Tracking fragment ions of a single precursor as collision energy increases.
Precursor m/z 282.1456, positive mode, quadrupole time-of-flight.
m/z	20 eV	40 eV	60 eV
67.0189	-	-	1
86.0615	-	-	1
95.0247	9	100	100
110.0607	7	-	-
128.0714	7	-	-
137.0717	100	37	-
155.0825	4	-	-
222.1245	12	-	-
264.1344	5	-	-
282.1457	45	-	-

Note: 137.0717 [C7H9N2O+] is the top peak at low CE, replaced by 95.0247 [C4H3N2O+] once the energy is high.
Precursor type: [M+H]+. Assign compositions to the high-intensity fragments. 222.1245 C11H16N3O2+, 137.0717 C7H9N2O+, 95.0247 C4H3N2O+. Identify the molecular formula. C13H19N3O4. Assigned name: 2-{4-[1-(propan-2-yl)-1H-pyrazole-3-carbonyl]morpholin-2-yl}acetic acid. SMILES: CC(C)n1ccc(C(=O)N2CCOC(CC(=O)O)C2)n1.
